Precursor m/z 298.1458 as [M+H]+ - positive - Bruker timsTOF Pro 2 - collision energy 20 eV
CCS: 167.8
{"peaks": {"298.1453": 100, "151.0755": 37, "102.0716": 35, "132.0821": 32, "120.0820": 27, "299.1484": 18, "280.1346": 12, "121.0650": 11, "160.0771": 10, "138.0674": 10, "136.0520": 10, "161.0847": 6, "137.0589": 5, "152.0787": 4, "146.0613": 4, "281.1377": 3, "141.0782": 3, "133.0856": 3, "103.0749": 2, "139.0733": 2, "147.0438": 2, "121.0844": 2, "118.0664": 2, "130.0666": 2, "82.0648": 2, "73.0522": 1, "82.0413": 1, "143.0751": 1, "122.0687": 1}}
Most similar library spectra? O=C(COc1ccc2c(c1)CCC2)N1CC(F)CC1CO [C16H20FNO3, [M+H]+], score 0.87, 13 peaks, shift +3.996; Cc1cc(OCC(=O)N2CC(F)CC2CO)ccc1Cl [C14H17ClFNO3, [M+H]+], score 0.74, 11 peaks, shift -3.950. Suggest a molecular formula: C15H20FNO4. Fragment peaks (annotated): 280.1346 C15H19FNO3+; 151.0755 C9H11O2+; 132.0821 C6H11FNO+; 120.0820 C5H11FNO+; 102.0716 C5H9FN+. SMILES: COc1cc(C)ccc1OCC(=O)N1CC(F)CC1CO.
